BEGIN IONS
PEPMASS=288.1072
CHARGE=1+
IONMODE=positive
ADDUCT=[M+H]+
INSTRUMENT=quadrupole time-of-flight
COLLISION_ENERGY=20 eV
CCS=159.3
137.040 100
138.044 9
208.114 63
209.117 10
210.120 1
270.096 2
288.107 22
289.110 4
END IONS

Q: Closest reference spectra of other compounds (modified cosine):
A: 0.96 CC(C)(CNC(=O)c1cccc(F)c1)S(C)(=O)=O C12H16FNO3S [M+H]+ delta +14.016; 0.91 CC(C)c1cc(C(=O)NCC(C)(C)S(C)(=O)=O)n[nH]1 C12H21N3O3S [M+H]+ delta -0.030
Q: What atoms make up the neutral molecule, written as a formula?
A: C13H18FNO3S
Q: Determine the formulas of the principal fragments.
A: 208.114 C12H15FNO+; 137.040 C8H6FO+
Q: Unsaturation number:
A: 5
Q: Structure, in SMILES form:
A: Cc1ccc(C(=O)NCC(C)(C)S(C)(=O)=O)c(F)c1
